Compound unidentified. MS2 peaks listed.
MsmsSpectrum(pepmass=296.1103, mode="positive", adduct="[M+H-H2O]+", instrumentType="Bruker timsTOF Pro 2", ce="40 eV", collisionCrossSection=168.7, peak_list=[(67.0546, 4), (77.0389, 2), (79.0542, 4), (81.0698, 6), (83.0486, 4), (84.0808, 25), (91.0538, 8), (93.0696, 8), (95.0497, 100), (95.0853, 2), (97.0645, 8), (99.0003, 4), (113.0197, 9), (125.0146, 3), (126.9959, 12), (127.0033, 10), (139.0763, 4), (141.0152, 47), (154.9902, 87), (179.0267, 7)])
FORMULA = C15H17F2NO4
SMILES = O=C(NCC(C(=O)O)C1CCOCC1)c1cc(F)cc(F)c1
